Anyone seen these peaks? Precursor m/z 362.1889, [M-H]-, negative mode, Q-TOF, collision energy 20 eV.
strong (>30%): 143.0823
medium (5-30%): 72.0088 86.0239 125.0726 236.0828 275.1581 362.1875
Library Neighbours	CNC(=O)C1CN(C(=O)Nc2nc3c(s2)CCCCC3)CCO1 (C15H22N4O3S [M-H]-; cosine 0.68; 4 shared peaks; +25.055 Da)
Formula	C16H27F2N3O4
Precursor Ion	C16H26F2N3O4-
Smiles	COC1(CNC(=O)N2CC(C)OC(C(N)=O)C2)CCC(C(F)F)CC1
